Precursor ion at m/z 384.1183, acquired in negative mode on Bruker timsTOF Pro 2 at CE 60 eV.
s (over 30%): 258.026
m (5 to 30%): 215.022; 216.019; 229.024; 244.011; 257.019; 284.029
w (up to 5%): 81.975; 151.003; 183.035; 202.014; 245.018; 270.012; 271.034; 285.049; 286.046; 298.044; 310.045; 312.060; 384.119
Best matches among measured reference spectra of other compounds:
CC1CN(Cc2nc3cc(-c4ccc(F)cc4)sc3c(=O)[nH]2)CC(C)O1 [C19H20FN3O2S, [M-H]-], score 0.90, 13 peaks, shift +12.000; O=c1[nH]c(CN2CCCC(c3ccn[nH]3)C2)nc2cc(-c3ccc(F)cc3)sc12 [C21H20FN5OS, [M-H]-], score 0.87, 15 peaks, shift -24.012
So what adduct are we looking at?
[M-H]-
Neutral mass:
385.1260
Determine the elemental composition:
C20H20FN3O2S
Note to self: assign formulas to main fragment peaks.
286.046 C14H9FN3OS-; 258.026 C13H7FN2OS-; 257.019 C13H6FN2OS-; 244.011 C12H5FN2OS-; 229.024 C12H6FN2S-
In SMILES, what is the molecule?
O=c1[nH]c(CN2CCOC3CCCC32)nc2cc(-c3ccc(F)cc3)sc12
